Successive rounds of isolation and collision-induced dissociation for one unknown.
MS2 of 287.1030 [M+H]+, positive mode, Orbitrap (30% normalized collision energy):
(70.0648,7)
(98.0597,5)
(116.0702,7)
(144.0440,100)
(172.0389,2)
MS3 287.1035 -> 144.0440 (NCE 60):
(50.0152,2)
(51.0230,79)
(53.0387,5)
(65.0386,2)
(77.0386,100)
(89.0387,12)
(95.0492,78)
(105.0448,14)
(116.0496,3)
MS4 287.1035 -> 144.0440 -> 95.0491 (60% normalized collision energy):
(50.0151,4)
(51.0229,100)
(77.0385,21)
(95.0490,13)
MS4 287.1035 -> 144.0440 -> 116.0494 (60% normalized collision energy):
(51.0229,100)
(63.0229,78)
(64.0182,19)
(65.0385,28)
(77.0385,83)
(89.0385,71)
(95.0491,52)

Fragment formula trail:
C15H15N2O4+ -(C6H9NO3)-> C9H6NO+ -(CO)-> C8H6N+
Formula	C15H14N2O4
Smiles	C1(C(=O)O)CCN(C(=O)c2cc(-c3ccccc3)no2)C1
